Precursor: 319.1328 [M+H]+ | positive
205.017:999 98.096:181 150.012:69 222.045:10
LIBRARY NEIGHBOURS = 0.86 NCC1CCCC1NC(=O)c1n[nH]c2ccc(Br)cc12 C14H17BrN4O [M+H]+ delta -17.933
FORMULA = C16H19ClN4O
PRECURSOR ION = C16H20ClN4O+
FRAGMENTS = 205.017 C10H6ClN2O+; 98.096 C6H12N+
RDBE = 9
SMILES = CC1CC(N)CCN1C(=O)c1cc(-c2ccc(Cl)cc2)n[nH]1
INSTRUMENT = Bruker timsTOF Pro 2
COLLISION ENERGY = 40 eV
CCS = 180.0
